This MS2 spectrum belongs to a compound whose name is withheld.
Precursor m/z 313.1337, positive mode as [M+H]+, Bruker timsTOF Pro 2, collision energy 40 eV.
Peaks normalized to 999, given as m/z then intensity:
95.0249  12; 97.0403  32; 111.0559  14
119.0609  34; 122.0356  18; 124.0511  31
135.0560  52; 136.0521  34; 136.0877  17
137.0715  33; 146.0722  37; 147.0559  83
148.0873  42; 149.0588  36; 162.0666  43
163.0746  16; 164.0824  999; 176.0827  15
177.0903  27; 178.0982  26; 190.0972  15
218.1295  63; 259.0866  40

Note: [M+H]+ assumed; M = 313.1337 - 1.0073 = 312.1264 Da.
Mass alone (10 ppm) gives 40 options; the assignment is C13H20N4O3S, error +2.6 ppm, RDBE 6.
Product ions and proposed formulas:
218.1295 C12H16N3O+, loss of CH5NO2S
164.0824 C8H10N3O+, loss of C5H11NO2S
162.0666 C8H8N3O+, loss of C5H13NO2S
147.0559 C8H7N2O+, loss of C5H14N2O2S
135.0560 C7H7N2O+, loss of C6H14N2O2S
Everything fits CNS(=O)(=O)C1CCN(c2nccnc2OC2CCC2)C1, a C13H20N4O3S molecule.
